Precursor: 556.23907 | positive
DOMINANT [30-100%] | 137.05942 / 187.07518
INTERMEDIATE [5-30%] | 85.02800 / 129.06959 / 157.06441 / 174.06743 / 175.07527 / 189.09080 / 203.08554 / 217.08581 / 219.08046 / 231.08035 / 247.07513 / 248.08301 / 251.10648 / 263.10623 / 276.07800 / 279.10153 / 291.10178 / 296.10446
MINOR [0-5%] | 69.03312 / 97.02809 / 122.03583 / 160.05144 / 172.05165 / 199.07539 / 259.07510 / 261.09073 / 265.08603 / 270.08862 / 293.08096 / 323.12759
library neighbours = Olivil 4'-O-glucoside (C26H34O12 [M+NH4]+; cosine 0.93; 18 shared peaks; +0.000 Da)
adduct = [M+NH4]+
candidate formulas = C26H34O12 (+0.4 ppm), C29H35N2O4PS (-0.5 ppm), C23H34F3N2O7P (-0.6 ppm), C29H32FN2O5P (+3.6 ppm); 230 CHNOPSFCl formulas within 5 ppm
formula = C26H34O12
rdbe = 10
np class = Shikimates and Phenylpropanoids > Lignans
smiles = COc1cc2c(cc1O)C(c1ccc(OC3OC(CO)C(O)C(O)C3O)c(OC)c1)C(CO)C(O)(CO)C2
name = (+)-Cycloolivil glucoside
reported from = Stereospermum cylindricum
instrument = Orbitrap ID-X
collision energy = 60% (normalized)
